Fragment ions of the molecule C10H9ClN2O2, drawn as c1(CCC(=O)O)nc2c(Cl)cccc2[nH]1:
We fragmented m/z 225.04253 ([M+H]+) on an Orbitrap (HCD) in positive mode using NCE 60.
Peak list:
large (>30%): m/z 165.02156, 179.03726
medium (5-30%): m/z 126.01044, 144.06823, 138.01053, 143.06048, 98.99952
small (<5%): m/z 147.05535
